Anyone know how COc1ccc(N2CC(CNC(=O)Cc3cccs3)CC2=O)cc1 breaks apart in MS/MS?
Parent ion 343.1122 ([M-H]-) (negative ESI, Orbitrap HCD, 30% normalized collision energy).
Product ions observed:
122.991 (56, C6H3OS-), 97.011 (999, C5H5S-), 41.998 (79, CNO-)
